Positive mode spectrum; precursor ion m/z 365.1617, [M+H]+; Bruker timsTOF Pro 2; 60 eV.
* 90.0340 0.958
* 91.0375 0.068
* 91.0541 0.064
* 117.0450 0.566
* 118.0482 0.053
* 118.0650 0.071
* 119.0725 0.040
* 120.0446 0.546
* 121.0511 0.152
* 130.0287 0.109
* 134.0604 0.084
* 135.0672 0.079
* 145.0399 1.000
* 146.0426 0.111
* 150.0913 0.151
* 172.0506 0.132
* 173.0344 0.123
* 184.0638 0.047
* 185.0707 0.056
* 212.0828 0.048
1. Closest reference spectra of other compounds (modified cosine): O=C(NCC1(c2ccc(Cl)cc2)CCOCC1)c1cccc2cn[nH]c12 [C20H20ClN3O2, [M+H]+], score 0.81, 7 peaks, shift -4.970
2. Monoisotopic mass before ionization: 364.1535
3. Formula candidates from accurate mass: C20H20N4O3 (+2.4 ppm), C16H28O7S (-3.2 ppm), C15H29ClN4S2 (+6.1 ppm), C17H22ClFN6 (-9.4 ppm); 81 CHNOPSFCl formulas within 10 ppm
4. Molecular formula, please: C20H20N4O3
5. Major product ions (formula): 150.0913 C9H12NO+; 145.0399 C8H5N2O+; 120.0446 C7H6NO+; 117.0450 C7H5N2+; 90.0340 C6H4N+
6. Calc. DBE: 13
7. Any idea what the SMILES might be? COc1ccccc1N1CCN(C(=O)c2n[nH]c(=O)c3ccccc23)CC1
8. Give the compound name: 4-[4-(2-methoxyphenyl)piperazine-1-carbonyl]-1,2-dihydrophthalazin-1-one
